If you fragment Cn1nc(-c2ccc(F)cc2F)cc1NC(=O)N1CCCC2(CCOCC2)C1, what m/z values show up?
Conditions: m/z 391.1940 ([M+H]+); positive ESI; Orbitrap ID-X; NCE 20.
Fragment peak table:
> MZ=57.0698|INT=2
> MZ=71.0854|INT=3
> MZ=149.0232|INT=13
> MZ=156.1381|INT=65
> MZ=167.0340|INT=3
> MZ=236.0631|INT=100
> MZ=391.1941|INT=43
